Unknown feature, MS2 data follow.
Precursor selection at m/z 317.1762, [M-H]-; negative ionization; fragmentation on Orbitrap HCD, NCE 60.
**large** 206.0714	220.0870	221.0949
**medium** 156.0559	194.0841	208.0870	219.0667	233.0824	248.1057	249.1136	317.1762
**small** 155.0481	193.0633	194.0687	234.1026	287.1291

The [M-H]- assignment implies a neutral mass of 317.1762 + 1.0073 = 318.1835 Da.
Got 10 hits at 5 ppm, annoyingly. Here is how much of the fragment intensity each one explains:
C10H20F2N10 -1.8 ppm, 73%
C16H27FO5 -2.4 ppm, 13%
C12H23F5N4 -2.6 ppm, 68%
C20H22N4 -3.0 ppm, 98%
The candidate C20H22N4 wins on explained fragment intensity; error -3.0 ppm, RDBE 12.
How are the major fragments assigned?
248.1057 C15H12N4-, loss of C5H9
221.0949 C14H11N3-, loss of C6H10N
220.0870 C14H10N3-, loss of C6H11N
208.0870 C13H10N3-, loss of C7H11N
206.0714 C13H8N3-, loss of C7H13N
Substructures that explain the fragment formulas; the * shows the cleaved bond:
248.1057 *Nc1cc(CCC)c(C#N)c2nc3ccccc3n12
220.0870 *CCc1cc(*)n2c(nc3ccccc32)c1C#N
208.0870 *Cc1cc(*)n2c(nc3ccccc32)c1C#N
206.0714 *Cc1cc(*)n2c(nc3ccccc32)c1C#N
Output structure CCCc1cc(NC2CCCC2)n2c(nc3ccccc32)c1C#N, formula C20H22N4.
